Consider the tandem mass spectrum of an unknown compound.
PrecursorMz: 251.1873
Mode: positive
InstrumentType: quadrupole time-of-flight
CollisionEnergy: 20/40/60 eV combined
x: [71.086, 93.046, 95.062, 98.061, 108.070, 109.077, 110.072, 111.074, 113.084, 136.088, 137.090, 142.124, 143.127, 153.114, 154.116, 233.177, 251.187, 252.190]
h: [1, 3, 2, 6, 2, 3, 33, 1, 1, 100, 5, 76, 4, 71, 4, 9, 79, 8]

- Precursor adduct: [M+H]+
- Which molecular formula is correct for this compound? C13H22N4O
- Proposed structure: CCC(CC)C(=O)NCCNc1ccc(C)nn1
